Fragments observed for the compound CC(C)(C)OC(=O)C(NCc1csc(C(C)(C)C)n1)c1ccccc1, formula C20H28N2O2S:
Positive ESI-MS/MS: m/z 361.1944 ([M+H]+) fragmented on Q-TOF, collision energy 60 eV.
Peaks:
strong (>30%): 98.0061
medium (5-30%): 70.9951 112.0219 154.0693
weak (<5%): 79.0547
CCS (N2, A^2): 189.9
